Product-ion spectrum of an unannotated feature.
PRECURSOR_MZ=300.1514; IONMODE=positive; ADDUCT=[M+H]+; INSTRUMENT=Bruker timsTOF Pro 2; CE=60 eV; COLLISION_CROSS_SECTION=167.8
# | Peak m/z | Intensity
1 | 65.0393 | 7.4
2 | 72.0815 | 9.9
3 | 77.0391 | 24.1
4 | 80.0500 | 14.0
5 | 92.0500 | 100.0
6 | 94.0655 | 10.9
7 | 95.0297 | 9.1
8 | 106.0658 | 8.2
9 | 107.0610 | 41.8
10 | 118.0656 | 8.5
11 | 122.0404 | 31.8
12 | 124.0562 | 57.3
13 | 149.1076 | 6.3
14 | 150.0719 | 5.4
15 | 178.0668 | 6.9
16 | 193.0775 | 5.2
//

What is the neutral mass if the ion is [M+H]+? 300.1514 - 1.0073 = 299.1441 Da.
Mass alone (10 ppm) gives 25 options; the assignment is C17H18FN3O, error +2.5 ppm, RDBE 10.
Fragments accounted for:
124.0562 C7H7FN+, loss of C10H12N2O
122.0404 C7H5FN+, loss of C10H14N2O
94.0655 C6H8N+, loss of C11H11FN2O
92.0500 C6H6N+, loss of C11H13FN2O
80.0500 C5H6N+, loss of C12H13FN2O
77.0391 C6H5+, loss of C11H14FN3O; phenyl
72.0815 C4H10N+, loss of C13H9FN2O
Substructures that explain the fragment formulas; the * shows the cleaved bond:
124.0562 *CN(*)c1ccccc1F
122.0404 *CN(*)c1ccccc1F
94.0655 *Cc1ccccn1
92.0500 *Cc1ccccn1
This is 1-(2-fluorophenyl)-3-{methyl[(pyridin-2-yl)methyl]amino}pyrrolidin-2-one (C17H18FN3O): O=C1C(N(C)Cc2ccccn2)CCN1c1ccccc1F
